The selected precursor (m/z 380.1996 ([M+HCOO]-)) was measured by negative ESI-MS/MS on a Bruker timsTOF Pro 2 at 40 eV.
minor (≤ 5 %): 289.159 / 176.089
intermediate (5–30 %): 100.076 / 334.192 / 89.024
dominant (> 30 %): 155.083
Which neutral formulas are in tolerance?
C18H26FN3O2 (+1.5 ppm), C13H29N5O3S (+6.8 ppm), C14H22FN9 (+9.5 ppm); 19 CHNOPSFCl formulas within 10 ppm
MolecularFormula:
C18H26FN3O2
Fragment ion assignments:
334.192 C18H25FN3O2-, 155.083 C7H11N2O2-, 100.076 C5H10NO-
Proposed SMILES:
CNC(=O)C(C)(C)CNC(=O)N1CCC(c2cccc(F)c2)CC1
